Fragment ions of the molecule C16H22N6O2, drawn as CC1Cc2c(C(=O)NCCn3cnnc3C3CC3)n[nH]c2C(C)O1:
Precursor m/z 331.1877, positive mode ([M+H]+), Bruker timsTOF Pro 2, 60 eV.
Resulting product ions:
strong (>30%): 134.072 [C7H8N3+] 178.098 [C9H12N3O+]
medium (5-30%): 179.088 106.041 [C5H4N3+] 77.039
weak (<5%): 222.125 [C11H16N3O2+] 80.050 108.056 [C5H6N3+]
Ion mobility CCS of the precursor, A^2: 182.2
